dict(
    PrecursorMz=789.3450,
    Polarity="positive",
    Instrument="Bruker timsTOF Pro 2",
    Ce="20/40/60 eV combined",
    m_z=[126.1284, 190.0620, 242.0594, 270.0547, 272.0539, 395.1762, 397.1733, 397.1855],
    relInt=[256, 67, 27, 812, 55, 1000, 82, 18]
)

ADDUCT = [2M+H]+
FORMULA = C18H26N4O4S
FRAGMENTS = 190.0620 C9H8N3O2+, 126.1284 C8H16N+
SMILES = CS(=O)(=O)N1CCc2c(ncn(CC(=O)N(C3CCCC3)C3CC3)c2=O)C1
